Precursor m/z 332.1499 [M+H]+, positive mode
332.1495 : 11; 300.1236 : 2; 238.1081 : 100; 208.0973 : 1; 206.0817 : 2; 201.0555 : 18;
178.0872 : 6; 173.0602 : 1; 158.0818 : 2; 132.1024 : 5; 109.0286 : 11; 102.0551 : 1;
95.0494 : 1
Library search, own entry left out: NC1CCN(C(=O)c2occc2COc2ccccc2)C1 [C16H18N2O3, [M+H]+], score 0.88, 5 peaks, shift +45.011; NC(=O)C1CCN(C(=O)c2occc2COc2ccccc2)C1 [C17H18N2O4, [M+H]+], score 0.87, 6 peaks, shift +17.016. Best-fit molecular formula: C18H21NO5. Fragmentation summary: 238.1081 C12H16NO4+, 201.0555 C12H9O3+, 109.0286 C6H5O2+. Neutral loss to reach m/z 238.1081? C6H6O. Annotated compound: 2-(methoxymethyl)-4-[3-(phenoxymethyl)furan-2-carbonyl]morpholine. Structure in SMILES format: COCC1CN(C(=O)c2occc2COc2ccccc2)CCO1. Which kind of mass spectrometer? Bruker timsTOF Pro 2. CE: 20 eV. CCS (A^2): 178.2.
